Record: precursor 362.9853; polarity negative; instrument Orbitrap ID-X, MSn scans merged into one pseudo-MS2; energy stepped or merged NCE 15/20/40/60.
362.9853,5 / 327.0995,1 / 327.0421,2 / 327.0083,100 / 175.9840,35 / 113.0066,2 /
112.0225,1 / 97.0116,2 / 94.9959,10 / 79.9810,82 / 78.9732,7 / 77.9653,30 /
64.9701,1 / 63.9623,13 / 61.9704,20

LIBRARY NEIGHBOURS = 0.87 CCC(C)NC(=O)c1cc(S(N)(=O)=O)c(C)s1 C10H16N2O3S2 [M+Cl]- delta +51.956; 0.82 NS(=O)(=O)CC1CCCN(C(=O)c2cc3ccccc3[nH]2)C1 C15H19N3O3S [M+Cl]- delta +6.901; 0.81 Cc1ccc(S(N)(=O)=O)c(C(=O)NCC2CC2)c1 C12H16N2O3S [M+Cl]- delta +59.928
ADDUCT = [M+Cl]-
FORMULA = C10H11F3N2O3S2
FRAGMENTS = 327.0083 C10H10F3N2O3S2-; 175.9840 C5H6NO2S2-; 94.9959 C5H3S-; 79.9810 H2NO2S-; 78.9732 HNO2S-; 77.9653 NO2S-; 63.9623 O2S-; 61.9704 NOS-
NEUTRAL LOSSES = ClH (hydrogen chloride) to 327.0083
RDBE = 5
SMILES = NS(=O)(=O)c1ccc(CC(=O)NC2(C(F)(F)F)CC2)s1
